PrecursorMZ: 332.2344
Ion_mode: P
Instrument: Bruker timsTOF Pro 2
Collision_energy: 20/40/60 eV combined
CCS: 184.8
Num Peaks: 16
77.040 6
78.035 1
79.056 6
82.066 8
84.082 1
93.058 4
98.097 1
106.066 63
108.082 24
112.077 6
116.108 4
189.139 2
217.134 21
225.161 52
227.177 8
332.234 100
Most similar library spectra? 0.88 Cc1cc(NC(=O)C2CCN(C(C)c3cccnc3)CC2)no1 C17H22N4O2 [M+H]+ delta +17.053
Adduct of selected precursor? [M+H]+
Neutral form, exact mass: 331.2260
Determine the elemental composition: C19H29N3O2
In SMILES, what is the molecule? Cc1ncccc1CN1CCC(C(=O)N2CC(C)OC(C)C2)CC1
Q: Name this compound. 2,6-dimethyl-4-{1-[(2-methylpyridin-3-yl)methyl]piperidine-4-carbonyl}morpholine
